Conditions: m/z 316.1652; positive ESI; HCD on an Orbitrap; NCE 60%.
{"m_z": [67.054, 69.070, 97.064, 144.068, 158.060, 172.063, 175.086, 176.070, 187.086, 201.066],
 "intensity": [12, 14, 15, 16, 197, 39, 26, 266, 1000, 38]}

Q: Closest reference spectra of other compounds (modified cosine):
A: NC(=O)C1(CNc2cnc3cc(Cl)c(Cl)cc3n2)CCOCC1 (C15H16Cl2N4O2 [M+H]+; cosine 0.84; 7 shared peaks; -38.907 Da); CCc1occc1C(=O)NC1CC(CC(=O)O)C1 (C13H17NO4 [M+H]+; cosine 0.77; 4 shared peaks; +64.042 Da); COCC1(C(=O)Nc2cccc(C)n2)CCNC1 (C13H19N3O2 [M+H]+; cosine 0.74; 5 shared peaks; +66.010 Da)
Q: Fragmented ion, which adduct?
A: [M+H]+
Q: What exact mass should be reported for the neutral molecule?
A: 315.1583
Q: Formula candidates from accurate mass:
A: C17H21N3O3 (-1.2 ppm), C9H23ClFN7O2 (-2.1 ppm), C10H21N9OS (-3.3 ppm), C10H27ClN5O2P (-3.7 ppm), C12H24F3N3OS (-4.1 ppm); 17 CHNOPSFCl formulas within 5 ppm
Q: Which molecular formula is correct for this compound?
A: C17H21N3O3
Q: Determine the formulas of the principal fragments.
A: 187.086 C11H11N2O+, 172.063 C10H8N2O+, 158.060 C10H8NO+
Q: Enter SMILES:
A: COc1ccc2ccc(NCC3(C(N)=O)CCOCC3)nc2c1
